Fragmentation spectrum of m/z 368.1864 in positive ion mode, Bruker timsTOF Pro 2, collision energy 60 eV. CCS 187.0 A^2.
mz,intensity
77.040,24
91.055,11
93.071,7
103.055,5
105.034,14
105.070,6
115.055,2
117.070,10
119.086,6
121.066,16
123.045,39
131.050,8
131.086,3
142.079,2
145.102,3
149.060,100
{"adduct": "[M+H]+", "formula": "C22H25NO4", "groups": "amide, benzene ring", "smiles": "c1cc(C2(C(=O)NCc3ccc4c(c3)OCCO4)CCOCC2)ccc1C", "name": "N-[(2,3-dihydro-1,4-benzodioxin-6-yl)methyl]-4-(4-methylphenyl)oxane-4-carboxamide"}
